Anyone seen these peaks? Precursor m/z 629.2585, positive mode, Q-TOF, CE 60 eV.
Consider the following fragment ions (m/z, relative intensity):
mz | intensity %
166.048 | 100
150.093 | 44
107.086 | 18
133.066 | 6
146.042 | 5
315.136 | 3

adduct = [2M+H]+
formula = C15H17F3N2O2
groups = amide; lactam; benzene ring; trifluoromethyl
smiles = Cc1cccc(C(=O)NC2CC(=O)N(CC(F)(F)F)C2)c1C
